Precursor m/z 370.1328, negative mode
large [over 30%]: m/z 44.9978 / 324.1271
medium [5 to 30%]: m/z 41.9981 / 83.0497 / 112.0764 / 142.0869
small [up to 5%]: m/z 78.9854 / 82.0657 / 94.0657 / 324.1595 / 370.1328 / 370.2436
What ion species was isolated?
[M+HCOO]-
Formula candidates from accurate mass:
C11H21ClF5N3 (+0.6 ppm), C16H23NO4S (-0.6 ppm), C11H24ClN5O2S (+2.1 ppm), C17H16FN5O (+2.2 ppm), C13H24FNO5S (-4.1 ppm); 20 CHNOPSFCl formulas within 5 ppm
Neutral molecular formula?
C16H23NO4S
What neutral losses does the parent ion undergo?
CH2O2 (formic acid from the adduct) to 324.1271
Groups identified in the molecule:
amide, sulfone, benzene ring
What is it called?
N-[(3-methanesulfonyl-4-methylphenyl)methyl]-3-(propan-2-yl)oxetane-3-carboxamide
Annotation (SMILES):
Cc1ccc(CNC(=O)C2(C(C)C)COC2)cc1S(C)(=O)=O
Instrument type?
Orbitrap ID-X
CE:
merged NCE 15/20/60
